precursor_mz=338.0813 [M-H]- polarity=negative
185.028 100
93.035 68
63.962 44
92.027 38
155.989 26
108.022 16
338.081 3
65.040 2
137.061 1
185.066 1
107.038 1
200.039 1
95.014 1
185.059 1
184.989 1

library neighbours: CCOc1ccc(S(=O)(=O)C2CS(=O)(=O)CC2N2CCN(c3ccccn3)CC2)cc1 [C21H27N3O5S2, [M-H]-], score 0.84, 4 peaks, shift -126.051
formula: C14H17N3O5S
fragments: 185.028 C8H9O3S-; 93.035 C6H5O-; 63.962 O2S-
smiles: CCOc1ccc(S(=O)(=O)NC(C(=O)O)c2cnn(C)c2)cc1
instrument: Orbitrap ID-X, MSn scans merged into one pseudo-MS2
collision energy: stepped or merged NCE 20/30/40/60
